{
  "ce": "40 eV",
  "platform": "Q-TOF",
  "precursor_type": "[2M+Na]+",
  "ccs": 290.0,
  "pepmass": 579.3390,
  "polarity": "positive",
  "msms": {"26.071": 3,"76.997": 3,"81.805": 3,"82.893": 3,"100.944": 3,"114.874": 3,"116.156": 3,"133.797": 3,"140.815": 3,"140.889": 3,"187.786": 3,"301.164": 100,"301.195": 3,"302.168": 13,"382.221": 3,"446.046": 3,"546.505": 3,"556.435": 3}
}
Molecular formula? C14H22N4O2
